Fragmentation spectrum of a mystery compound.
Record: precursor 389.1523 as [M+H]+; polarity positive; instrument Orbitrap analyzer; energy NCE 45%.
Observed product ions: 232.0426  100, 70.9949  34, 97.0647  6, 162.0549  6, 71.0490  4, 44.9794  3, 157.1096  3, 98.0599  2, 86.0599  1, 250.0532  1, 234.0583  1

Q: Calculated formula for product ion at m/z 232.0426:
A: C12H10NO2S+
Q: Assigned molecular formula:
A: C20H24N2O4S
Q: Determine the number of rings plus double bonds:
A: 10
Q: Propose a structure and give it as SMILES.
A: COC(=O)c1ccc(-c2nc(CN3CCOC(C4CCCO4)C3)cs2)cc1
